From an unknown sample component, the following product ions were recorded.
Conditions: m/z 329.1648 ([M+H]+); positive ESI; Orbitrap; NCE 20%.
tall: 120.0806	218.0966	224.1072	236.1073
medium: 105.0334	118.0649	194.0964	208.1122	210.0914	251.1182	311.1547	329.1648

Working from [M+H]+: M = 329.1648 - 1.0073 = 328.1575 Da.
Note: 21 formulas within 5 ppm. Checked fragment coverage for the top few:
C22H20N2O -0.1 ppm, 100%
C14H22ClFN6 -1.0 ppm, 83%
C12H18F2N8O +1.1 ppm, 100%
C19H21FN2O2 -3.6 ppm, 88%
C10H23F2N6O2P -3.9 ppm, 77%
Tied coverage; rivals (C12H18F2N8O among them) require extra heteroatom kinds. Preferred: C22H20N2O, -0.1 ppm, RDBE 14.
Interpreting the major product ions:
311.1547 C22H19N2+, loss of water (H2O)
251.1182 C16H15N2O+, loss of benzene (C6H6)
236.1073 C16H14NO+, loss of C6H7N
224.1072 C15H14NO+, loss of C7H7N
218.0966 C16H12N+, loss of C6H9NO
208.1122 C15H14N+, loss of C7H7NO
194.0964 C14H12N+, loss of C8H9NO
120.0806 C8H10N+, loss of C14H11NO
118.0649 C8H8N+, loss of C14H13NO
Conclusion: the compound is O=C(c1ccccc1)C1N(c2ccccc2)CCN1c1ccccc1, formula C22H20N2O.
